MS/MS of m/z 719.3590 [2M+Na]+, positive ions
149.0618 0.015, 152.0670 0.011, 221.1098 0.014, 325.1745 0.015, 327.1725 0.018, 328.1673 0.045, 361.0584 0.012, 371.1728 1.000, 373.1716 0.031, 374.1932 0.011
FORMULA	C14H28N4O4S
SMILES	CC(C)N(CCCNC(=O)C1CCCN(C(N)=O)C1)S(C)(=O)=O
NAME	N3-{3-[N-(propan-2-yl)methanesulfonamido]propyl}piperidine-1,3-dicarboxamide
INSTRUMENT	Bruker timsTOF Pro 2
COLLISION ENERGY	stepped 20/40/60 eV
